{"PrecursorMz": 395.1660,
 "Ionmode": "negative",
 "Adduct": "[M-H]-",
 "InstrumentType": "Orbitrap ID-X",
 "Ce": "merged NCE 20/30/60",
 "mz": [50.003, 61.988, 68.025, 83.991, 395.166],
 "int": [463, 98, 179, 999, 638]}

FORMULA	C20H24N6OS
FRAGMENTS	83.991 C3H2NS-, 68.025 C2H2N3-, 50.003 C3N-
SMILES	O=C(CN1CCC(Cn2ccnn2)CC1)NC(c1ccccc1)c1nccs1
